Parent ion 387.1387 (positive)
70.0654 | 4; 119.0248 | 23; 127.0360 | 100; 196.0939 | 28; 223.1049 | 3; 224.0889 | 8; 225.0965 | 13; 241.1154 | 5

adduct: [M+H]+
formula: C18H16F2N6O2
fragments: 241.1154 C12H15F2N2O+; 224.0889 C12H12F2NO+; 196.0939 C11H12F2N+
smiles: O=C(NC1CCCN(Cc2ccc(F)cc2F)C1=O)c1ccc2[nH]nnc2n1
instrument: Bruker timsTOF Pro 2
collision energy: 40 eV
ccs: 191.7
